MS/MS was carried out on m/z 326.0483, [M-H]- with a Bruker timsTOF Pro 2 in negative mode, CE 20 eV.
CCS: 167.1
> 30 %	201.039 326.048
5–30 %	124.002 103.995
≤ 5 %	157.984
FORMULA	C12H13F4NO3S
FRAGMENTS	201.039 C9H10FO2S-, 124.002 C3HF3NO-, 103.995 C3F2NO-
RDBE	5
GROUPS	amide, sulfone, benzene ring, trifluoromethyl, aryl fluoride
SMILES	CC(C)S(=O)(=O)c1ccc(F)c(C(=O)NCC(F)(F)F)c1
NAME	2-fluoro-5-(propane-2-sulfonyl)-N-(2,2,2-trifluoroethyl)benzamide
